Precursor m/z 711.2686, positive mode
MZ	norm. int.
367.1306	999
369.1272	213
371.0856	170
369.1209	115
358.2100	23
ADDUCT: [2M+Na]+
FORMULA: C18H21ClN4O
NAME: 1-(4-chlorophenyl)-N-[(4-cyclopropyl-4H-1,2,4-triazol-3-yl)methyl]cyclopentane-1-carboxamide
SMILES: O=C(NCc1nncn1C1CC1)C1(c2ccc(Cl)cc2)CCCC1
INSTRUMENT: Bruker timsTOF Pro 2
COLLISION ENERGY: 40 eV
CCS: 264.6
